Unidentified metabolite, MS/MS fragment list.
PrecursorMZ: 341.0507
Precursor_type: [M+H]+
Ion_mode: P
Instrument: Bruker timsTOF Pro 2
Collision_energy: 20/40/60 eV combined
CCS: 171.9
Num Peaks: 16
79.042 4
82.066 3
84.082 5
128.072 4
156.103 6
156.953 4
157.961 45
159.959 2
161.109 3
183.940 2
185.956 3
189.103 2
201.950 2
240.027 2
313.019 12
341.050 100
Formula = C14H17BrN2O3
Smiles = CCOC(=O)C1CCCCN1C(=O)c1ccncc1Br
